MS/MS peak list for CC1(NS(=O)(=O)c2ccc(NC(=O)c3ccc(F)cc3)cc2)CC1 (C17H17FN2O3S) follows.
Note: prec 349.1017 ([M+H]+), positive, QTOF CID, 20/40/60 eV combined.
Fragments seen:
#m/z|height|Annotation
93.0348|0.03|
95.0301|0.29|C6H4F+
123.0252|1.00|C7H4FO+
185.0645|0.07|
214.0671|0.46|C13H9FNO+
216.0826|0.12|C13H11FNO+
278.0287|0.70|C13H9FNO3S+
349.1022|0.27|C17H18FN2O3S+
Collision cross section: 188.9
